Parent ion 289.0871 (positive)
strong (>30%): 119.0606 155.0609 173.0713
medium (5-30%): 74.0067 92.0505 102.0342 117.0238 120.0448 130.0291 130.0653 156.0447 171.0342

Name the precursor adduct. [M+H]+
Candidate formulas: C12H12N6OS (+1.7 ppm), C11H16F4O2S (-3.1 ppm), C10H14FN4O3P (+3.7 ppm), C11H13F5O3 (+4.6 ppm); 49 CHNOPSFCl formulas within 10 ppm
So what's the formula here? C12H12N6OS
Determine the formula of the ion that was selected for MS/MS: C12H13N6OS+
Deduced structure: Cn1nnnc1SCCC(=O)Nc1ccccc1C#N
Which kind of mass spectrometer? Bruker timsTOF Pro 2
CE: 40 eV
Collision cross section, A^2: 159.0
